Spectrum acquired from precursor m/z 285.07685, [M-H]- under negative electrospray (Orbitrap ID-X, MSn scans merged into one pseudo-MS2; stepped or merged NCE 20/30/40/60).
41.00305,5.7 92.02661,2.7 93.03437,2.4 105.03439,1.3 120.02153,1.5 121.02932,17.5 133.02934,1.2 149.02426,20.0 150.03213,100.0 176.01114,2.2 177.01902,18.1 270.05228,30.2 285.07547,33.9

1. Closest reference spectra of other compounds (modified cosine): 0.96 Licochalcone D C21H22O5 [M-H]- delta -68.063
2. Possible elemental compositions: C16H14O5 (0.0 ppm), C8H18N2O7S (+2.3 ppm), C9H14N6O3S (-2.4 ppm), C9H20ClN2O4P (-2.8 ppm), C13H15FO6 (-4.0 ppm); 22 CHNOPSFCl formulas within 5 ppm
3. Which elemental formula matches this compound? C16H14O5
4. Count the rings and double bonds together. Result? 10
5. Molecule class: Chalcones and dihydrochalcones
6. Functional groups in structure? ketone; phenol; methoxy; benzene ring
7. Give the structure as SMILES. COc1c(C=CC(=O)c2ccc(O)cc2)ccc(O)c1O
8. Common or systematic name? Licochalcone B
9. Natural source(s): Glycyrrhiza inflata, Glycyrrhiza uralensis, Glycyrrhiza glabra, Glycyrrhiza aspera
